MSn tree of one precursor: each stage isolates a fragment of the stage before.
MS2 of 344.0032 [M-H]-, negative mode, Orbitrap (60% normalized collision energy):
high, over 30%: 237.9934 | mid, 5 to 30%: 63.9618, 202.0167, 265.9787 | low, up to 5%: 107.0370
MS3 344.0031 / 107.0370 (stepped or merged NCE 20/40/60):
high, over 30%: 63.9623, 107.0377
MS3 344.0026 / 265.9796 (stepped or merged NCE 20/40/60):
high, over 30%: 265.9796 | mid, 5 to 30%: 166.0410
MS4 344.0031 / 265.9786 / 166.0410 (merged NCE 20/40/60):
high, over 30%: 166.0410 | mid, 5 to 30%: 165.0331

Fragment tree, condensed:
C13H12Cl2N3O2S-, minus C3H7Cl gives C10H5ClN3O2S-
Formula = C13H13Cl2N3O2S
Smiles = CC(C)S(=O)(=O)c1ccccc1Nc1nc(Cl)ncc1Cl
